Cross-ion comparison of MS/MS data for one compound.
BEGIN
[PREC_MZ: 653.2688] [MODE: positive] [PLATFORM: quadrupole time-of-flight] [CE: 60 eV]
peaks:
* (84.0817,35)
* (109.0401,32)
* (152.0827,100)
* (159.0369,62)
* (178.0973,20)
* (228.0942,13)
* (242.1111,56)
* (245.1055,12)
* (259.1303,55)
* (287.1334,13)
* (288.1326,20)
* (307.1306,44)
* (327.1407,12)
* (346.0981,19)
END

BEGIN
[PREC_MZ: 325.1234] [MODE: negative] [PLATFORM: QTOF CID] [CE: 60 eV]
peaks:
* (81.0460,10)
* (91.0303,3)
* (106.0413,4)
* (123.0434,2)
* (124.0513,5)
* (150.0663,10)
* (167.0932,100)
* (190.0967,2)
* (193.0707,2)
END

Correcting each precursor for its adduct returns 326.1308 from 653.2688 as [2M+H]+, 326.1307 from 325.1234 as [M-H]-.
formula: C13H16F2N6O2
fragments: from the [2M+H]+ precursor, 259.1303 C12H15N6O+, 178.0973 C9H12N3O+, 159.0369 C6H5F2N2O+, 109.0401 C5H5N2O+, 84.0817 C5H10N+
smiles: Cc1cc(C(=O)N2CCCCC2c2nc(=O)[nH][nH]2)nn1C(F)F
